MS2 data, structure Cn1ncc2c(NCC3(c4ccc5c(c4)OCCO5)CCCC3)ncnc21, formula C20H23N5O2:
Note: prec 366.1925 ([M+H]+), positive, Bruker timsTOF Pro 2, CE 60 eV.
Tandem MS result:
minor [up to 5%] | 93.0700 [C7H9+]; 79.0548 [C6H7+]
moderate [5 to 30%] | 150.0751; 133.0510 [C6H5N4+]; 131.0491 [C9H7O+]; 123.0442 [C7H7O2+]; 121.0649 [C8H9O+]; 105.0336 [C7H5O+]; 103.0544 [C8H7+]; 91.0543 [C7H7+]; 81.0705 [C6H9+]; 77.0390 [C6H5+]
major [over 30%] | 149.0600 [C9H9O2+]
CCS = 183.3
